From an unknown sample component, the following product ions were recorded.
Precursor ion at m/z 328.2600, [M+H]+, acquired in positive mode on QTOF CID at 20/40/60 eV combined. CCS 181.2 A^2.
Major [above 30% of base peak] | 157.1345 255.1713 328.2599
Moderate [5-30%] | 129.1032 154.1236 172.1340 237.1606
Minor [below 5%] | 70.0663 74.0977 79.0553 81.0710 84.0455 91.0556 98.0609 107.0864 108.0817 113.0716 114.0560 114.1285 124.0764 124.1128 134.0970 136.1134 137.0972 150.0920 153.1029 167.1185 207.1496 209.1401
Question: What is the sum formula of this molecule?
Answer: C17H33N3O3
Question: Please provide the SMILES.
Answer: CCN(CC)C(C)CNC(=O)N1CCCC1C1COCCC1O
